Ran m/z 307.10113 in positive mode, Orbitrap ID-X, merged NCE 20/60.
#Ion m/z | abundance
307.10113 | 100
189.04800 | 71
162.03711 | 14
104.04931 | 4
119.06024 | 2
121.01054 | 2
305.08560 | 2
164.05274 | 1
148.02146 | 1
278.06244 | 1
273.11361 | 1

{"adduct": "[M+H]+", "neutral_mass": "306.0939", "formula": "C17H14N4S", "fragments": "189.04800 C10H9N2S+", "groups": "benzene ring, thiophene, imidazole, pyrimidine", "smiles": "Cc1nc(-n2cnc3ccccc32)c2c3c(sc2n1)CCC3"}
